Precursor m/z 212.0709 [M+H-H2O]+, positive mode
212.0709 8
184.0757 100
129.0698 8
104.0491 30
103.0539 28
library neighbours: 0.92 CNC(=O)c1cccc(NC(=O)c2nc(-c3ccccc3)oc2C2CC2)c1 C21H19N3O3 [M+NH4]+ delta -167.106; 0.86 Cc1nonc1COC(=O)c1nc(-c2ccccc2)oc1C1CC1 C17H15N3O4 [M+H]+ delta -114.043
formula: C13H11NO3
smiles: O=C(O)c1nc(-c2ccccc2)oc1C1CC1
name: 5-CYCLOPROPYL-2-PHENYL-1,3-OXAZOLE-4-CARBOXYLIC ACID
instrument: Orbitrap ID-X
collision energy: NCE 30%
